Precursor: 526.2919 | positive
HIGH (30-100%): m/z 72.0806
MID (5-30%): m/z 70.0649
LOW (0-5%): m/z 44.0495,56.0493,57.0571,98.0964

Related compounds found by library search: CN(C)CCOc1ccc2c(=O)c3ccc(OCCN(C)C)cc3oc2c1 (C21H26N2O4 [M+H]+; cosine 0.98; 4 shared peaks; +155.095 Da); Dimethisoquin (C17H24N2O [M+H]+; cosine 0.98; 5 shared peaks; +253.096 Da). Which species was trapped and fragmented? [M+H]+. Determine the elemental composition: C30H35N7O2. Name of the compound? Almonertinib. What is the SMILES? C=CC(=O)Nc1cc(Nc2nccc(-c3cn(C4CC4)c4ccccc34)n2)c(OC)cc1N(C)CCN(C)C. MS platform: Orbitrap ID-X. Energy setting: 60% (normalized).
